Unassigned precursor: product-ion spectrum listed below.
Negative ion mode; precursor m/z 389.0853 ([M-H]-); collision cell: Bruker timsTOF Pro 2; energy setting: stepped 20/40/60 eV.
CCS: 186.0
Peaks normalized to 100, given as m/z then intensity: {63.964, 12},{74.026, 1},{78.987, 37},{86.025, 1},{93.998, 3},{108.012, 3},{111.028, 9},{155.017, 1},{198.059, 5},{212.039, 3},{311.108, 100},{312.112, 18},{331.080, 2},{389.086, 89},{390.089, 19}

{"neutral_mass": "390.0919", "fragments": "311.108 C14H19N2O4S-, 78.987 CH3O2S-, 63.964 O2S-", "formula": "C15H22N2O6S2", "smiles": "C1CN(C(=O)c2cc(C)c(C)s2)CC(CN(CC(=O)O)S(C)(=O)=O)O1", "name": "2-(N-{[4-(4,5-dimethylthiophene-2-carbonyl)morpholin-2-yl]methyl}methanesulfonamido)acetic acid"}
